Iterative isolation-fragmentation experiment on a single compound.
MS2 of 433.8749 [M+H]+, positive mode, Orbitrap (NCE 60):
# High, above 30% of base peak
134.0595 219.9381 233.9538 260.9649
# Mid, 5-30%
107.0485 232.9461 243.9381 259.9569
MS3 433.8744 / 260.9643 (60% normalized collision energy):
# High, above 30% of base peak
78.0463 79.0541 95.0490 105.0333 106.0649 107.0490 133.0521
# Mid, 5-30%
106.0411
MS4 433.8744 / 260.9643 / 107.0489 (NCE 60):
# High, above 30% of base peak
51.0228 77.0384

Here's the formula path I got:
C9H10I2NO3+, minus CH2IO2 gives C8H8INO+
Formula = C9H9I2NO3
Smiles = NC(Cc1cc(I)c(O)c(I)c1)C(=O)O
Name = 3,5-Diiodo-L-tyrosine
Main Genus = Homo
